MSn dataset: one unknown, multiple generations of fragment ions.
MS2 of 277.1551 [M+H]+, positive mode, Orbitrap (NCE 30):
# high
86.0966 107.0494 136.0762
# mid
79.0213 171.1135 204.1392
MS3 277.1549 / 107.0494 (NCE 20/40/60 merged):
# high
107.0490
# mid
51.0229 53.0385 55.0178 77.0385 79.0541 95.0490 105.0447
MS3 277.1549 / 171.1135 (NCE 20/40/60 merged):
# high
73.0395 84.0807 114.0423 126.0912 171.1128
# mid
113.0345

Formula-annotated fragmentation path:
C15H21N2O3+, minus C8H14N2O2 gives C7H7O+
C15H21N2O3+, minus C7H6O gives C8H15N2O2+
FORMULA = C15H20N2O3
CLASS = Organic acids and derivatives > Carboxylic acids and derivatives
SMILES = CC(C)CC1NC(=O)C(Cc2ccc(O)cc2)NC1=O
NAME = cyclo(L-Tyr-L-Leu)
